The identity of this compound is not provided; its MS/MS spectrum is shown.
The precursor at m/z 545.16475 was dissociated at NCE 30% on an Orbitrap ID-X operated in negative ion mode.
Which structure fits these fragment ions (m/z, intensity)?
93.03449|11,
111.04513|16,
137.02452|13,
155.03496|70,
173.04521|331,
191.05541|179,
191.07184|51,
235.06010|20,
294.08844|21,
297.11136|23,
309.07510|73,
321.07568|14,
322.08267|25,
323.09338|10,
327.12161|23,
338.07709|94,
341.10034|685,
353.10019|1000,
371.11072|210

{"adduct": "[M-H]-", "neutral_mass": "546.1737", "precursor_ion": "C27H29O12-", "fragments": "353.10019 C20H17O6-, 341.10034 C19H17O6-, 173.04521 C7H9O5-", "diagnostic_ions": "191.05541 = quinate", "formula": "C27H30O12", "rdbe": "13", "class": "Phenylpropanoids and polyketides > 2-arylbenzofuran flavonoids", "groups": "carboxylic acid, ester, phenol, alcohol, methoxy, benzene ring", "smiles": "COc1cc(C2Oc3c(OC)cc(C=CC(=O)OC4CC(O)(C(=O)O)CC(O)C4O)cc3C2CO)ccc1O"}
